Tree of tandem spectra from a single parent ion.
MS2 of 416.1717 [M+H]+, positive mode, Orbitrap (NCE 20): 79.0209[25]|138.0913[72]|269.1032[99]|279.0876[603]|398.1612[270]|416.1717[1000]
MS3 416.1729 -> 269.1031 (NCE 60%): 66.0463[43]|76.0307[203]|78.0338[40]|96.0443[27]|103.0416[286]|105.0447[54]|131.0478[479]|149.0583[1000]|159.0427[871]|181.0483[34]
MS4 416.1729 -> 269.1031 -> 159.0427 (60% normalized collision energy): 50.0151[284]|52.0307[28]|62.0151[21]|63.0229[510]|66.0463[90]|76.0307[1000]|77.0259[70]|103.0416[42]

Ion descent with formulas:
C23H22N5O3+ -(C9H9NO)-> C14H13N4O2+ -(C6H8NO)-> C8H5N3O+
- Neutral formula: C23H21N5O3
- Please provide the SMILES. CCOc1ccc(NC(=O)Cc2nnc3ccc(C(=O)Nc4ccccc4)cn23)cc1
- Compound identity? 3-{[(4-ETHOXYPHENYL)CARBAMOYL]METHYL}-N-PHENYL-[1,2,4]TRIAZOLO[4,3-A]PYRIDINE-6-CARBOXAMIDE
